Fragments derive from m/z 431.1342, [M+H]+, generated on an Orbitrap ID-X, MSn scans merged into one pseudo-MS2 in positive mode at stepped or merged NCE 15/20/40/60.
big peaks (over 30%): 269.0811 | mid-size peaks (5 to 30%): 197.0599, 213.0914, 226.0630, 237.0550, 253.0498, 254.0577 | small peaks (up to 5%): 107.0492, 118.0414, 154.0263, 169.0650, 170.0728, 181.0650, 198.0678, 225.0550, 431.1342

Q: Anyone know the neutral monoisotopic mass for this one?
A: 430.1264
Q: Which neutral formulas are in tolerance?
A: C22H22O9 (+1.3 ppm), C14H20FN8O5P (-2.1 ppm), C27H18N4S (+4.0 ppm), C17H22F4O8 (+4.3 ppm); 128 CHNOPSFCl formulas within 5 ppm
Q: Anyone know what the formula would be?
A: C22H22O9
Q: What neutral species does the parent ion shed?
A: C6H10O5 (an anhydrohexose) to 269.0811
Q: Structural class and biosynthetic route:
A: Shikimates and Phenylpropanoids > Isoflavonoids
Q: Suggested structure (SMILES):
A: COc1ccc(-c2coc3cc(OC4OC(CO)C(O)C(O)C4O)ccc3c2=O)cc1
Q: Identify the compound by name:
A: Ononin
